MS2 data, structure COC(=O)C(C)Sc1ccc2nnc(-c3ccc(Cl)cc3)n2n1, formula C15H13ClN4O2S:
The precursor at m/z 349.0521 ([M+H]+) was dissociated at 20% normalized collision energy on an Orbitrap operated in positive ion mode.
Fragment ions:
strong (>30%): 349.051 91.021 289.031 119.016
medium (5-30%): 231.043 58.995
weak (<5%): 147.055 317.025
